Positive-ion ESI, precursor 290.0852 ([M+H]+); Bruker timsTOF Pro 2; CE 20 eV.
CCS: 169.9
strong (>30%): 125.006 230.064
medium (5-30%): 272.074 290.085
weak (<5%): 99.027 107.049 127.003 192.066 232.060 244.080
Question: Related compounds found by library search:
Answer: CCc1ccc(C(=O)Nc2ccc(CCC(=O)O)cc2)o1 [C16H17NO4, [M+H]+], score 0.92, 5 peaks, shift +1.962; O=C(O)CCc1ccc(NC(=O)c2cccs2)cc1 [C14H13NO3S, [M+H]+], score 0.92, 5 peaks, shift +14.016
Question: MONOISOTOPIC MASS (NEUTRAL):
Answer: 289.0773
Question: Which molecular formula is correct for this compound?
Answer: C15H15NO3S
Question: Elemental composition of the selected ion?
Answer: C15H16NO3S+
Question: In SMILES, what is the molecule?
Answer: Cc1ccc(C(=O)Nc2ccc(CCC(=O)O)cc2)s1
